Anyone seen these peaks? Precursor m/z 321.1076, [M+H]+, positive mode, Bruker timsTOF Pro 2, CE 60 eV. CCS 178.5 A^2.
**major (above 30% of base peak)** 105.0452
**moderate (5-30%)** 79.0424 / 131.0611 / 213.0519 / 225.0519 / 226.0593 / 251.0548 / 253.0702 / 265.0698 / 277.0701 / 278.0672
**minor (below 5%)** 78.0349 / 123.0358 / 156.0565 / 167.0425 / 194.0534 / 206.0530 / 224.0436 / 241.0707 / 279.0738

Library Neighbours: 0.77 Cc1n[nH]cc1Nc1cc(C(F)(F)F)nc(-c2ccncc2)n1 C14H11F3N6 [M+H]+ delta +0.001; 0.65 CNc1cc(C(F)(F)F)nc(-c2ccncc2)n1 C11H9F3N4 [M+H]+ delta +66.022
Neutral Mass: 320.0997
Formula: C14H11F3N6
Smiles: Cn1cc(Nc2cc(C(F)(F)F)nc(-c3ccncc3)n2)cn1
